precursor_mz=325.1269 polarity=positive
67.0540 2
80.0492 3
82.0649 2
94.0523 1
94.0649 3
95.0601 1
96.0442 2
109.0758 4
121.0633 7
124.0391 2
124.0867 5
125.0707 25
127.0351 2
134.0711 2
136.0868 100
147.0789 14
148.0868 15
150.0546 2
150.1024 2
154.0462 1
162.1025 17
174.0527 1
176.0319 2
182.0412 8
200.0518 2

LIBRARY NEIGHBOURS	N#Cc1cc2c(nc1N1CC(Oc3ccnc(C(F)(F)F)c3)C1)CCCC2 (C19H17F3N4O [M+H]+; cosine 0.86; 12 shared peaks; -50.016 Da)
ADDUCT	[M+H]+
FORMULA	C15H15F3N4O
FRAGMENTS	162.1025 C9H12N3+; 148.0868 C8H10N3+; 136.0868 C7H10N3+
SMILES	CCc1cnc(N2CC(Oc3ccnc(C(F)(F)F)c3)C2)nc1
INSTRUMENT	Orbitrap ID-X
COLLISION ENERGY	60% (normalized)
